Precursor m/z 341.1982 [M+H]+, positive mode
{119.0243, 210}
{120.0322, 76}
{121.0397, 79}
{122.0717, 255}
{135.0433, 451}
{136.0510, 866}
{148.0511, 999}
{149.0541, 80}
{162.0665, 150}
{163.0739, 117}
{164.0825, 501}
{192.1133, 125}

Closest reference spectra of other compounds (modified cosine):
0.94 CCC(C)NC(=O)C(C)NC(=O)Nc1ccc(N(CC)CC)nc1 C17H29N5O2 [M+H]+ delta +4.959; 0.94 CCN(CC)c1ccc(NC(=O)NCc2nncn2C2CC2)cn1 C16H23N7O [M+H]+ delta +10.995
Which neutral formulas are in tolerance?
C12H24N10S (+0.9 ppm), C11H26ClFN8O (+2.1 ppm), C19H24N4O2 (+2.9 ppm), C15H29FO7 (+3.5 ppm); 36 CHNOPSFCl formulas within 10 ppm
Which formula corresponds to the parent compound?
C19H24N4O2
Anyone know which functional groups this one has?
alcohol, urea, benzene ring, pyridine
Inferred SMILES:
CCN(CC)c1ccc(NC(=O)NC2c3ccccc3CC2O)cn1
Instrument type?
Bruker timsTOF Pro 2
CE:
60 eV
CCS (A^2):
190.3
